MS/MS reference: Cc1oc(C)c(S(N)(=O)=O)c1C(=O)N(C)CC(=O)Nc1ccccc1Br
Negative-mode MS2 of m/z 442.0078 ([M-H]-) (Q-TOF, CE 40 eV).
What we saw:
78.919 100 Br-
79.982 67 H2NO2S-
164.070 11
164.072 11 C9H10NO2-
164.076 7
169.961 45 C6H5BrN-
190.051 9 C10H8NO3-
200.000 15
240.996 19
241.003 7
245.059 11 C9H13N2O4S-
271.041 77 C10H11N2O5S-
